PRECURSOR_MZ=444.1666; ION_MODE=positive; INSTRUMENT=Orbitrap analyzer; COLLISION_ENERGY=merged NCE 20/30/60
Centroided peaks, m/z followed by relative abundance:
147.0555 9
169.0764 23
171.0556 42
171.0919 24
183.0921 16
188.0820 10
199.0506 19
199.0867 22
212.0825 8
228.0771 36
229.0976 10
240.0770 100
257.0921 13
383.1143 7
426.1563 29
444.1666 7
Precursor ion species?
[M+H]+
Neutral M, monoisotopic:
443.1594
Which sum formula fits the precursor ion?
C24H22N5O4+
Main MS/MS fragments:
240.0770 C13H10N3O2+; 228.0771 C12H10N3O2+; 171.0556 C10H7N2O+
State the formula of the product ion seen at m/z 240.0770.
C13H10N3O2+
Single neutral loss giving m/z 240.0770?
C11H12N2O2
Formula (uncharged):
C24H21N5O4
RDBE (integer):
17
Which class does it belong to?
Diazanaphthalenes / Benzodiazines
Compound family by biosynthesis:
Alkaloids; Anthranilic acid alkaloids
Substructures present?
lactam, secondary amine, benzene ring, pyrimidine
Inferred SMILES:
CC1NC2N(C1=O)c1ccccc1C21CC2C(=O)N(C)C(O1)c1nc3ccccc3c(=O)n12
Compound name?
Cottoquinazoline F
